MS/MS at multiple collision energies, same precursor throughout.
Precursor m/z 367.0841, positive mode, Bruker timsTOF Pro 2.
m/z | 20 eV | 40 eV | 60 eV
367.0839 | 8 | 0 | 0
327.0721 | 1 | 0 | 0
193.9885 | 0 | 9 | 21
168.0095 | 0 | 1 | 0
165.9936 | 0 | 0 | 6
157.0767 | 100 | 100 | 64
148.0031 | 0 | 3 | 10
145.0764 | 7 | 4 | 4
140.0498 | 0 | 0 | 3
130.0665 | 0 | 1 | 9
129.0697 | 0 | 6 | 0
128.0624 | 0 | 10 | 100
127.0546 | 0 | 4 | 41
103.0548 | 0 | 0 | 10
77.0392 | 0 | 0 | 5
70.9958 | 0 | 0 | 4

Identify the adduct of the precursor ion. [M+H]+. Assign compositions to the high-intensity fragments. 193.9885 C6H3F3NOS+. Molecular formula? C16H13F3N4OS. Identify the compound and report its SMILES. Cc1nc(C(F)(F)F)sc1C(=O)NCc1ccc(-c2ccn[nH]2)cc1.
